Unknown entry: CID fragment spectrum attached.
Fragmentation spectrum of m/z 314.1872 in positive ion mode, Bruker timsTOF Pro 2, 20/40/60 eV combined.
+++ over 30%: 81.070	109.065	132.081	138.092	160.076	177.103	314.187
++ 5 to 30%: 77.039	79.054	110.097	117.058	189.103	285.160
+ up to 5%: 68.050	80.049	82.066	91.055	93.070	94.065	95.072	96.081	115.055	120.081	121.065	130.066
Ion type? [M+H]+. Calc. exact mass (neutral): 313.1790. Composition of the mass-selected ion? C18H24N3O2+. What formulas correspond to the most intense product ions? 285.160 C17H21N2O2+; 177.103 C10H13N2O+; 160.076 C10H10NO+; 138.092 C8H12NO+; 132.081 C9H10N+; 109.065 C7H9O+; 81.070 C6H9+; 79.054 C6H7+. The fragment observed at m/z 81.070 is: C6H9+. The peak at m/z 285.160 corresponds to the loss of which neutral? CH3N. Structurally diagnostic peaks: 77.039 = phenyl. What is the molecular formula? C18H23N3O2. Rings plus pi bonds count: 9. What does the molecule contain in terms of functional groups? amide; secondary amine; benzene ring; piperidine. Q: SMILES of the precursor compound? C1c2ccccc2N(C(=O)C2CC23CCNCC3)CC1C(N)=O.
